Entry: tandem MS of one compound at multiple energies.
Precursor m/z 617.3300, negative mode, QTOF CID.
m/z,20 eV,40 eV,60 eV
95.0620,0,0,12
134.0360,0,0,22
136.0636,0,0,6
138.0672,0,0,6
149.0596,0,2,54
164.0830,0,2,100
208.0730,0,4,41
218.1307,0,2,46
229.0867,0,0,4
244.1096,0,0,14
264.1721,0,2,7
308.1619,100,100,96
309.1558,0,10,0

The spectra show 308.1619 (C15H22N3O4-) as the strongest signal at low energy, with 164.0830 (C8H10N3O-) taking its place at high energy.
Adduct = [2M-H]-
Fragments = 308.1619 C15H22N3O4-; 244.1096 C13H14N3O2-; 218.1307 C12H16N3O-; 208.0730 C9H10N3O3-; 164.0830 C8H10N3O-; 149.0596 C9H9O2-; 134.0360 C6H4N3O-; 95.0620 C5H7N2-
Formula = C15H23N3O4
Smiles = CCOC1CC(NC(=O)c2cn(C)nc2C)(C(=O)O)C1(C)C
